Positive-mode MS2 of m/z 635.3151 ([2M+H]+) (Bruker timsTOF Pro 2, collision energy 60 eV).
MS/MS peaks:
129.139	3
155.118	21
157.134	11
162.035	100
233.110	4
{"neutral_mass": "317.1540", "precursor_ion": "C34H41F2N6O4+", "fragments": "162.035 C9H5FNO+, 157.134 C8H17N2O+, 155.118 C8H15N2O+, 129.139 C7H17N2+", "formula": "C17H20FN3O2", "rdbe": "9", "groups": "amide; lactam; benzene ring; indole; aryl fluoride", "smiles": "CCCN1CCCN(C(=O)c2cc3c(F)cccc3[nH]2)CC1=O"}
